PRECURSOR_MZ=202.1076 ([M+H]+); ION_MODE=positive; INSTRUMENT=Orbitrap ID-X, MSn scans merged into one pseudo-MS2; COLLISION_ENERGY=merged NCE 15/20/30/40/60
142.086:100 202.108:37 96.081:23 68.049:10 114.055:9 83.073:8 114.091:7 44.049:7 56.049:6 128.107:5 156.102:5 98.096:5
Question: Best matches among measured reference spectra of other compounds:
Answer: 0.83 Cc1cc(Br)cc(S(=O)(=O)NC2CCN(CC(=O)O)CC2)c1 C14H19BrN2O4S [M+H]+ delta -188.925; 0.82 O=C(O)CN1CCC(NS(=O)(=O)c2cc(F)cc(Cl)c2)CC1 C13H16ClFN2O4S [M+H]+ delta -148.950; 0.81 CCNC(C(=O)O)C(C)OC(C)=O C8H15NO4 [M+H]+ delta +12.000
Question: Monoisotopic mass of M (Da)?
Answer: 201.1001
Question: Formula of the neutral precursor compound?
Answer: C9H15NO4
Question: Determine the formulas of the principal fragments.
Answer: 142.086 C7H12NO2+; 114.055 C5H8NO2+; 96.081 C6H10N+; 83.073 C5H9N+; 68.049 C4H6N+
Question: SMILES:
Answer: COC1CCCCN(CC(=O)O)C1=O
